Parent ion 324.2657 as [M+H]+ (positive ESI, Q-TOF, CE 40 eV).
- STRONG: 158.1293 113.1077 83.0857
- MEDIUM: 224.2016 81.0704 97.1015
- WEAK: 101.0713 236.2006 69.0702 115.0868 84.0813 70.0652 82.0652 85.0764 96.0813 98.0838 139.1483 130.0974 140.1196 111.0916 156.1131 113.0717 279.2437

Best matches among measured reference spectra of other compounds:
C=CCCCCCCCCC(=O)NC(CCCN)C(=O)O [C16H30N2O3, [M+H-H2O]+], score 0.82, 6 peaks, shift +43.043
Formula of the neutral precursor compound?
C18H33N3O2
Q: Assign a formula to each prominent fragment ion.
236.2006 C15H26NO+; 224.2016 C14H26NO+; 158.1293 C7H16N3O+; 113.1077 C6H13N2+; 101.0713 C4H9N2O+; 97.1015 C7H13+; 83.0857 C6H11+; 81.0704 C6H9+
Annotated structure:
CC(C)(C)C1CCC(C(=O)N2CCCN(CC(N)=O)CC2)CC1
Compound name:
2-[4-(4-tert-butylcyclohexanecarbonyl)-1,4-diazepan-1-yl]acetamide
